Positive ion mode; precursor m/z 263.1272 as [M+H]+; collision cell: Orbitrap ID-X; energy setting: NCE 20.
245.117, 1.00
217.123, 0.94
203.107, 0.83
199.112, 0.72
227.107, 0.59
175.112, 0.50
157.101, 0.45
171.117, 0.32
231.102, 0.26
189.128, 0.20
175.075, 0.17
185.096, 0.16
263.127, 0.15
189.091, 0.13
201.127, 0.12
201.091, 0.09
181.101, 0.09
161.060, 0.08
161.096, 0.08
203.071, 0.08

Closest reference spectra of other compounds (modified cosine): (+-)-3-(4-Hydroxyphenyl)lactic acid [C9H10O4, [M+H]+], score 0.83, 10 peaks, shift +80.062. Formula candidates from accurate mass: C13H20F2OS (-1.4 ppm), C15H18O4 (-2.2 ppm), C8H15FN6O3 (+3.7 ppm); 9 CHNOPSFCl formulas within 5 ppm. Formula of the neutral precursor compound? C15H18O4. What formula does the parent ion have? C15H19O4+. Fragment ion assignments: 245.117 C15H17O3+, 227.107 C15H15O2+, 217.123 C14H17O2+, 203.107 C13H15O2+, 199.112 C14H15O+. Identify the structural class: Prenol lipids / Terpene lactones. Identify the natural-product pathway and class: Terpenoids > Sesquiterpenoids > Guaiane sesquiterpenoids. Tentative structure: O=C1CCC2=C(C)CCC3C(=C)C(=O)OC3C2(C)O1. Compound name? Psilostachyin B. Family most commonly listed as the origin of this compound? Asteraceae.
